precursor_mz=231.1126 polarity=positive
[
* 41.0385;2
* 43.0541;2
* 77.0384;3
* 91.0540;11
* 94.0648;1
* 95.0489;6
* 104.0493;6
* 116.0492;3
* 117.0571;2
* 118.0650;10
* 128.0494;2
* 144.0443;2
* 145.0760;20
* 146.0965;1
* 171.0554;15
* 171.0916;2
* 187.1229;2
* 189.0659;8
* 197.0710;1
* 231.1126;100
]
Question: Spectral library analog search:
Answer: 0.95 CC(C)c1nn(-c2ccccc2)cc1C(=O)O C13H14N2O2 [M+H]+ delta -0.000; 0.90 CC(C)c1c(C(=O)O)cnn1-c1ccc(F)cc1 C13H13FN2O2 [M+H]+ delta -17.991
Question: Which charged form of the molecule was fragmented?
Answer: [M+H]+
Question: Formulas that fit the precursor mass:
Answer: C13H14N2O2 (-0.9 ppm), C5H16ClFN6O (-2.1 ppm), C8H15ClN6 (+2.8 ppm); 7 CHNOPSFCl formulas within 5 ppm
Question: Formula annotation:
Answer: C13H14N2O2
Question: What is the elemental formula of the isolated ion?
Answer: C13H15N2O2+
Question: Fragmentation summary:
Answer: 189.0659 C10H9N2O2+, 171.0554 C10H7N2O+, 145.0760 C9H9N2+, 77.0384 C6H5+
Question: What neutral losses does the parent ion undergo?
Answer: C3H6 (propene) to 189.0659
Question: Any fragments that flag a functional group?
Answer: 77.0384 = phenyl
Question: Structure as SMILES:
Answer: CC(C)c1c(C(=O)O)cnn1-c1ccccc1
Question: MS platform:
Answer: Orbitrap ID-X
Question: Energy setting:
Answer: NCE 20/45/60 merged
